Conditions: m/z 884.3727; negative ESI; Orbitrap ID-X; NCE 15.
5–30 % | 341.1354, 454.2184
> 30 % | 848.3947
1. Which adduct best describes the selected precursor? [M+Cl]-
2. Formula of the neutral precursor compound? C42H51N13O7
3. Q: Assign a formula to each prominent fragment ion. 848.3947 C42H50N13O7-
4. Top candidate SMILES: CCn1nc(C)cc1C(=O)Nc1nc2cc(C(N)=O)cc(OC)c2n1CC=CCn1c(NC(=O)c2cc(C)nn2CC)nc2cc(C(N)=O)cc(OCCCN3CCOCC3)c21
5. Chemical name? diABZI STING agonist-1
